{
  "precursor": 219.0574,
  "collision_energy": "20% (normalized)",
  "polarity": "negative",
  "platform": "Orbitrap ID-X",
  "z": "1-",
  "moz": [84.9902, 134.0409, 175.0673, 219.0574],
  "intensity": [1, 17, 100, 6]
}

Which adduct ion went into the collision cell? [M-H]-. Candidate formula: C11H9FN2O2. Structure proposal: Cc1nn(-c2cccc(F)c2)cc1C(=O)O. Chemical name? 1-(3-fluorophenyl)-3-methyl-1H-pyrazole-4-carboxylic acid.
